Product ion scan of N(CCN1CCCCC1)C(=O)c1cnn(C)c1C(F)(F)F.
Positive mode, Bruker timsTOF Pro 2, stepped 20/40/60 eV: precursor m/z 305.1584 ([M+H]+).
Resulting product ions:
86.097 8 C5H12N+
101.020 3
112.113 5 C7H14N+
134.036 100 C6H4N3O+
136.048 2
154.042 33 C6H5FN3O+
156.038 6
177.028 38 C6H4F3N2O+
180.057 42 C8H7FN3O+
200.063 28 C8H8F2N3O+
218.054 6 C8H7F3N3O+
220.070 82 C8H9F3N3O+
232.069 3 C9H9F3N3O+
258.085 3 C11H11F3N3O+
305.159 95 C13H20F3N4O+
